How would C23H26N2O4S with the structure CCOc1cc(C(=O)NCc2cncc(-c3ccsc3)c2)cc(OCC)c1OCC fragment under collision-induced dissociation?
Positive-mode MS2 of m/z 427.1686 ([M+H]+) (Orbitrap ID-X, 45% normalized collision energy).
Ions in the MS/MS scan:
Medium (5 to 30%) at m/z 127.0386, 181.0494, 191.0649, 217.0429 [C11H9N2OS+], 355.0745, 365.0951 [C20H17N2O3S+], 369.0899 [C19H17N2O4S+], 427.1681 [C23H27N2O4S+].
Large (over 30%) at m/z 174.0371 [C10H8NS+], 209.0808 [C11H13O4+], 237.1121 [C13H17O4+], 383.1059 [C20H19N2O4S+].
